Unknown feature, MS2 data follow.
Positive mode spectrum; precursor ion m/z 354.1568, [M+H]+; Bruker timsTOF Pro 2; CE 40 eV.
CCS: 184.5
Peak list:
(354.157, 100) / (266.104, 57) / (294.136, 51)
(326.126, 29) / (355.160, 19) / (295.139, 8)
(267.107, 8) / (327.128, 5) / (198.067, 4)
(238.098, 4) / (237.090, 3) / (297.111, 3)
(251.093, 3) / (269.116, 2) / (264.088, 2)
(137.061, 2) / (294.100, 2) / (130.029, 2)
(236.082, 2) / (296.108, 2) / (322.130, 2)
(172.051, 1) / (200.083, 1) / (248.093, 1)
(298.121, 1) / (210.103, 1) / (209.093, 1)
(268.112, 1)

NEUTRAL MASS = 353.1488
PRECURSOR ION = C18H20N5O3+
FRAGMENTS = 326.126 C16H16N5O3+; 294.136 C16H16N5O+; 266.104 C14H12N5O+
NEUTRAL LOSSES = C2H4 (ethylene) to 326.126; C4H8O2 (C4H8O2) to 266.104
FORMULA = C18H19N5O3
RDBE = 12
GROUPS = ester; methoxy; benzene ring
SMILES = CCn1nc(-c2nnc3n2CCC(C(=O)OC)C3)c2ccccc2c1=O
